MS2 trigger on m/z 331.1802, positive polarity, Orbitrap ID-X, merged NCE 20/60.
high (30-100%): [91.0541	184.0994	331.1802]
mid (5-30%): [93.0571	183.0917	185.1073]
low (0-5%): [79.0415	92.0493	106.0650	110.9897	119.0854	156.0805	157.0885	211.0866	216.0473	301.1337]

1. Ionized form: [M+H]+
2. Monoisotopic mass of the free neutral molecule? 330.1732
3. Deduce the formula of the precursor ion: C22H23N2O+
4. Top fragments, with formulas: 184.0994 C12H12N2+, 93.0571 C6H7N+, 91.0541 C7H7+
5. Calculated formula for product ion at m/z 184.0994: C12H12N2+
6. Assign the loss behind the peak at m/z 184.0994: C10H11O
7. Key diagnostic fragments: 91.0541 = benzyl/tropylium
8. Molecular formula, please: C22H22N2O
9. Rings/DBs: 13
10. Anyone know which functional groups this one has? amide, benzene ring, pyridine
11. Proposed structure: CCC(C(=O)Nc1ccc(Cc2ccncc2)cc1)c1ccccc1
